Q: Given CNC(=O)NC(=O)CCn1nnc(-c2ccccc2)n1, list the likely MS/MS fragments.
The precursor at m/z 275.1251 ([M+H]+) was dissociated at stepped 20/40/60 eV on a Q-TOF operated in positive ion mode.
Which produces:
MAJOR (>30%): 129.0665 [C5H9N2O2+], 244.0831 [C11H10N5O2+] | MODERATE (5-30%): 87.0557 [C3H7N2O+], 104.0493, 148.0897, 69.9918 [C2NO2+], 72.0434 [C3H6NO+], 77.0378 [C6H5+], 131.0596, 86.0601, 174.0703, 70.0285 [C3H4NO+], 105.0347 | MINOR (<5%): 174.0632, 148.0848, 190.1024
